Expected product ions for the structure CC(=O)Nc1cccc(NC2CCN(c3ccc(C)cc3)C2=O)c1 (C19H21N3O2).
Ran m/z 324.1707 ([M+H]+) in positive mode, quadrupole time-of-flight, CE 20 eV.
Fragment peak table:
mz = 120.081,151.087,174.092,177.103,282.161,306.161,324.171
Abund = 76,2,6,100,4,7,23
Collision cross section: 179.7
